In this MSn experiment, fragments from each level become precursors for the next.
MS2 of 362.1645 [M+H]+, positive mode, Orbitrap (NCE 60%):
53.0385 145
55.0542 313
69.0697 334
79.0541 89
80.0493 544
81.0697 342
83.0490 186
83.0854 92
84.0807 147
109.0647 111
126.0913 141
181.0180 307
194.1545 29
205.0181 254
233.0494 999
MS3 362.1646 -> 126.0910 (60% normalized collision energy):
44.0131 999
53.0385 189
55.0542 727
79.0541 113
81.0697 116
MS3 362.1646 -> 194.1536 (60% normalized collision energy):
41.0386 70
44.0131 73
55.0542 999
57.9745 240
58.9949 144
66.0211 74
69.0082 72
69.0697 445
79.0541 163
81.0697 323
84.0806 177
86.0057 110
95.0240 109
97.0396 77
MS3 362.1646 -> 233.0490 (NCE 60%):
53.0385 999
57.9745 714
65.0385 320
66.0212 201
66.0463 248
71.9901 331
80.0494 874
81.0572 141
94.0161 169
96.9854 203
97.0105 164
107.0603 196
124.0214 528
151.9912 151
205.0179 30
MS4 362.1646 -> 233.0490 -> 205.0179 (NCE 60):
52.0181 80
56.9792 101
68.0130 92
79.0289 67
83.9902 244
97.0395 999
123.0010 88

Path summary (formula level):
C17H24N5O2S+ -(C10H12N4OS)-> C7H12NO+
C17H24N5O2S+ -(C5H4N4OS)-> C12H20NO+
C17H24N5O2S+ -(C7H15NO)-> C10H9N4OS+ -(C2H4)-> C8H5N4OS+
MolecularFormula: C17H23N5O2S
Annotated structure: O=C(CC1CCN(c2nnc(-c3ccon3)s2)CC1)NC1CCCC1
